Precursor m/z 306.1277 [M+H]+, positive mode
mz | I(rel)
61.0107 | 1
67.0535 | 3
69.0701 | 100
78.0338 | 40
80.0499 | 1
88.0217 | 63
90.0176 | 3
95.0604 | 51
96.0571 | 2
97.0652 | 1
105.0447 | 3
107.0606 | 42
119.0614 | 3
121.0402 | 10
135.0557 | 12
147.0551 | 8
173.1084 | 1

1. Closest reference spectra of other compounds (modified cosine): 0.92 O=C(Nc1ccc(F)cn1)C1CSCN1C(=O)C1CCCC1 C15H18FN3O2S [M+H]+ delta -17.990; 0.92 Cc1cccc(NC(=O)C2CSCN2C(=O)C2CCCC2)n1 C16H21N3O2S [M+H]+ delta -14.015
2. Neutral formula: C15H19N3O2S
3. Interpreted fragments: 95.0604 C5H7N2+; 88.0217 C3H6NS+; 69.0701 C5H9+
4. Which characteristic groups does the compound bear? amide, thioether, pyridine
5. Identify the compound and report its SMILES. O=C(Nc1ccccn1)C1CSCN1C(=O)C1CCCC1
6. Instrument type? Bruker timsTOF Pro 2
7. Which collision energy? 60 eV
8. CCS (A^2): 171.3
